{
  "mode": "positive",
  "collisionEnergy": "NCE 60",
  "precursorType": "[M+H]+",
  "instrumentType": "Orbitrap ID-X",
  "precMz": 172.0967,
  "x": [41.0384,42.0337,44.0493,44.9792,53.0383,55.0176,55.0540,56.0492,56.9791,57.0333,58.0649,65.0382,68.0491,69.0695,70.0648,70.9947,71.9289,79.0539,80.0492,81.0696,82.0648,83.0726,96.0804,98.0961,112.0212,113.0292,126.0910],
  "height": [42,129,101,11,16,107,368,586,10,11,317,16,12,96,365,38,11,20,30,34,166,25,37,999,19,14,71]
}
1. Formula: C8H13NO3
2. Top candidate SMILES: O=C1CCCCN1C(C)C(=O)O
